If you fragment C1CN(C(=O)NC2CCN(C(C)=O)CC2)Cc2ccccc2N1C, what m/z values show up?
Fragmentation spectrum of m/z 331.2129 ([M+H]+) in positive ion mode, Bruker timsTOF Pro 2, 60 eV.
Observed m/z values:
intense (above 30% of base peak): [120.0813 [C8H10N+], 131.0733 [C9H9N+], 134.0970 [C9H12N+], 146.0970 [C10H12N+]]
moderate (5-30%): [84.0814 [C5H10N+], 91.0552 [C7H7+], 105.0706 [C8H9+], 106.0667 [C7H8N+], 117.0577 [C8H7N+], 118.0660 [C8H8N+], 119.0734 [C8H9N+], 130.0657 [C9H8N+]]
CCS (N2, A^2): 170.1
